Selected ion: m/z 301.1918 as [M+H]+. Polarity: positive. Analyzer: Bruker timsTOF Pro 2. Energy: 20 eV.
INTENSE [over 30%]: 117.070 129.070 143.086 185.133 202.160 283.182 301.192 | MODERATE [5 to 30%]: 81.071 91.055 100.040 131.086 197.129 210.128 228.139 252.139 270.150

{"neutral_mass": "300.1838", "precursor_ion": "C18H25N2O2+", "formula": "C18H24N2O2", "groups": "amide; benzene ring", "smiles": "C1CCC(C=Cc2ccccc2)N(C(=O)CC(=O)NC)CC1"}
